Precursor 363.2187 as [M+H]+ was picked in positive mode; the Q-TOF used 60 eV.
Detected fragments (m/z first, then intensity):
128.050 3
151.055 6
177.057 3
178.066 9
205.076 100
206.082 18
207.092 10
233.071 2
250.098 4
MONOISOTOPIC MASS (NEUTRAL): 362.2107. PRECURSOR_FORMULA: C22H27N4O+. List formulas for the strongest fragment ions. 250.098 C15H12N3O+, 207.092 C14H11N2+, 205.076 C14H9N2+, 128.050 C9H6N+. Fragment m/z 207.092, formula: C14H11N2+. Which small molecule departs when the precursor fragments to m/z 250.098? C7H15N. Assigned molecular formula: C22H26N4O. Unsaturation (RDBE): 12. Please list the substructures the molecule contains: amide, tertiary amine, benzene ring, pyridine. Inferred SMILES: CC(C)C(CNC(=O)c1cc(-c2ccncc2)nc2ccccc12)N(C)C. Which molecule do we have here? N-[2-(dimethylamino)-3-methylbutyl]-2-(pyridin-4-yl)quinoline-4-carboxamide.
